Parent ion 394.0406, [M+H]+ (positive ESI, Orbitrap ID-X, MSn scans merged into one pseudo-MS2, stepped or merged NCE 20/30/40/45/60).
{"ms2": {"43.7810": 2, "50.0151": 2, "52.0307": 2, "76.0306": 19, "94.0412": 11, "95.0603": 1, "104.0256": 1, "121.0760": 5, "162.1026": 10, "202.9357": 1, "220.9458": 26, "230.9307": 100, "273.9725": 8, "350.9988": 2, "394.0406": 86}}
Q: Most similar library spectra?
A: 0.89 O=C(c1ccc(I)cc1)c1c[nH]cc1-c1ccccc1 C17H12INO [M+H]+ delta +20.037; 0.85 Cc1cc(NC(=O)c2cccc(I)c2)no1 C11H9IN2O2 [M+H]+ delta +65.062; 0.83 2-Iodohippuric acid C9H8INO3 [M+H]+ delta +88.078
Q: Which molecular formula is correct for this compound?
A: C16H16IN3O
Q: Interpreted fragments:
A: 273.9725 C9H9INO+, 230.9307 C7H4IO+, 162.1026 C9H12N3+, 121.0760 C7H9N2+, 76.0306 C6H4+
Q: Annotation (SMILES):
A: C1CN(c2ccccn2)CCN1C(=O)c1cccc(I)c1
